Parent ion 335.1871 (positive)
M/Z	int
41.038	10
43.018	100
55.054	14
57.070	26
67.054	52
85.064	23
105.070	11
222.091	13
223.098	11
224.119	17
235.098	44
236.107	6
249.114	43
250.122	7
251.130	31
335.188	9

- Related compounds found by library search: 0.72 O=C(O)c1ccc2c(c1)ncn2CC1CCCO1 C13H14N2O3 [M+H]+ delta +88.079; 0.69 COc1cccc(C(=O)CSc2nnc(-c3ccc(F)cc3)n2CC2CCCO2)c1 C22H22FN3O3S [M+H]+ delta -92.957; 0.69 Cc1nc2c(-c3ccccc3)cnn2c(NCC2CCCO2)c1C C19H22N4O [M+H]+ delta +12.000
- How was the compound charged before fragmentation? [M+H]+
- Composition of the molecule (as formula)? C20H22N4O
- Determine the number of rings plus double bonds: 12
- Structure, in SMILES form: CCc1c(C)c(C#N)c2nc3ccccc3n2c1NCC1CCCO1
- MS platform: Orbitrap ID-X
- CE: NCE 60%
